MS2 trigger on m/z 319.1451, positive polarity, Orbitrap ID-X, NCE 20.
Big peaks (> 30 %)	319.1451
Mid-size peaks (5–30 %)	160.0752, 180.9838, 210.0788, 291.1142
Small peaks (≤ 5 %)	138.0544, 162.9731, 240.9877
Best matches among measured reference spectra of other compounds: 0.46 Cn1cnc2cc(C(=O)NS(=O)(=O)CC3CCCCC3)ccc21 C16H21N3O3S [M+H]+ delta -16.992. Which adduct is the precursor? [M+H]+. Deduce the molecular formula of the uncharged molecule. C17H19FN2O3. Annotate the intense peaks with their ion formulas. 291.1142 C15H16FN2O3+; 138.0544 C7H8NO2+. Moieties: amide; benzene ring; pyridine; aryl fluoride. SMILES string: c1cc(CCNC(=O)c2cc(=O)c(OCC)cn2C)ccc1F.
